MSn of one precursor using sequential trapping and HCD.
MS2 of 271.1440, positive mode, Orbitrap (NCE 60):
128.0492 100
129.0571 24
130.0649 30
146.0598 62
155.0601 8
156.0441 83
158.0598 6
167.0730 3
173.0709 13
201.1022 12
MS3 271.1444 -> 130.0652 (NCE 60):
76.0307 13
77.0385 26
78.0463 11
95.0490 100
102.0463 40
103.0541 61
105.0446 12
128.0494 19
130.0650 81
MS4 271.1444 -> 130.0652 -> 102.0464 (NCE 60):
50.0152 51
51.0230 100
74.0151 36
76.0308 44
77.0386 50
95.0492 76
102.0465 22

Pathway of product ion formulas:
C16H19N2O2+ -(C7H11NO2)-> C9H8N+ -(CH2N)-> C8H6+
Question: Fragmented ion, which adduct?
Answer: [M+H]+
Question: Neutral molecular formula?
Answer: C16H18N2O2
Question: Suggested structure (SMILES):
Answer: CCN(C(=O)c1ccc2cccnc2c1)C1CCOC1
